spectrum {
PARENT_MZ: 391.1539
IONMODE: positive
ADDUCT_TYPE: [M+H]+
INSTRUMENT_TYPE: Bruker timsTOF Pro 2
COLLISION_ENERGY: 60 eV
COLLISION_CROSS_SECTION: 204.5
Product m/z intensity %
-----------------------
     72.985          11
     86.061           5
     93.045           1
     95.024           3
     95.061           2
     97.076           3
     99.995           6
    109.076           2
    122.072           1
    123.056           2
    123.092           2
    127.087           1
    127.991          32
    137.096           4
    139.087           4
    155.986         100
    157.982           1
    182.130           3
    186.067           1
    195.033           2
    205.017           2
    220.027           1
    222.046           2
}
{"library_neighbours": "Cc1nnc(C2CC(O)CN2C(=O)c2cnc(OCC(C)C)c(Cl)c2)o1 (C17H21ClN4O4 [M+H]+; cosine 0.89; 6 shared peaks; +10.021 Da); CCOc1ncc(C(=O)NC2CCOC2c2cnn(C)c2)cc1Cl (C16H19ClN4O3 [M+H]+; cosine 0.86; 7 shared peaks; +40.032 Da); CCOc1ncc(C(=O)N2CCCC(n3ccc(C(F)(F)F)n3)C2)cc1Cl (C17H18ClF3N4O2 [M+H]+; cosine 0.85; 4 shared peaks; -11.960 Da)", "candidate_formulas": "C19H23ClN4O3 (+1.9 ppm), C17H22N6O3S (-2.0 ppm), C17H20ClFN8 (-4.4 ppm), C19H26Cl2F2N2 (+6.4 ppm), C11H28FN6O2PS2 (+7.5 ppm); 135 CHNOPSFCl formulas within 10 ppm", "formula": "C19H23ClN4O3", "precursor_ion": "C19H24ClN4O3+", "rdbe": "10", "smiles": "c1nn(CC)cc1C1CN(C(=O)c2cnc(OCC3CC3)c(Cl)c2)CCO1"}
